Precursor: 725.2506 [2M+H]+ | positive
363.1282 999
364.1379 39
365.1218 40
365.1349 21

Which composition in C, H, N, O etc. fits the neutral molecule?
C20H18N4OS
Can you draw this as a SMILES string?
O=C(CSc1nc2ccccc2c2nc3ccccc3n12)N1CCCC1
MS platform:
Bruker timsTOF Pro 2
Which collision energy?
20 eV
Collision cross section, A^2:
253.5
